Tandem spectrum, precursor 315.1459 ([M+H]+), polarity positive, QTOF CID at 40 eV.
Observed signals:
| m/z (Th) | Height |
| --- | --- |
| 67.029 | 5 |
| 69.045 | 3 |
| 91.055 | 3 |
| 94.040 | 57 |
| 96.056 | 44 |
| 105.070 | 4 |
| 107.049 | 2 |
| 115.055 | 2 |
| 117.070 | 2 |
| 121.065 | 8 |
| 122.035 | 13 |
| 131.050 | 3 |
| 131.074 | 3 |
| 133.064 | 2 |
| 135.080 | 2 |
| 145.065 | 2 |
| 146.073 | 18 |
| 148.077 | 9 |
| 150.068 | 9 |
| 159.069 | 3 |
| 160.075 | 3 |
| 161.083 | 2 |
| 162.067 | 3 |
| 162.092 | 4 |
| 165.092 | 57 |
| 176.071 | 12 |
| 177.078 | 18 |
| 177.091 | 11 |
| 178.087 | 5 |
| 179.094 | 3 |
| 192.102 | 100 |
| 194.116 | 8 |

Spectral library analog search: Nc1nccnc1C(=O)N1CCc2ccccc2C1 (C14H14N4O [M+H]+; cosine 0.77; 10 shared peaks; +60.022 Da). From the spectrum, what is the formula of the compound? C16H18N4O3. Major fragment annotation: 192.102 C11H14NO2+; 177.078 C8H9N4O+; 165.092 C10H13O2+; 96.056 C4H6N3+; 94.040 C4H4N3+. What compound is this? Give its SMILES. c12cc(OC)c(OC)cc1CCN(C(=O)c1nccnc1N)C2.
